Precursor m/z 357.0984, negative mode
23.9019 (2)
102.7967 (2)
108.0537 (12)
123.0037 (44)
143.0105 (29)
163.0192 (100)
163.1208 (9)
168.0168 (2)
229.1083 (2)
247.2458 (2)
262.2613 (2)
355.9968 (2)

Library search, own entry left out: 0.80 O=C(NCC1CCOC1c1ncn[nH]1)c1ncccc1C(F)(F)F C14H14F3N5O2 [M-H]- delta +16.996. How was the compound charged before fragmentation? [M-H]-. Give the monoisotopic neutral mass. 358.1053. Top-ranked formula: C15H14F4N4O2. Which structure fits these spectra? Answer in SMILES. FC(F)(F)c1cc(F)ccc1C(=O)NCC1CCOC1c1ncn[nH]1. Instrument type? Bruker timsTOF Pro 2. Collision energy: 60 eV. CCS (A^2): 180.5.
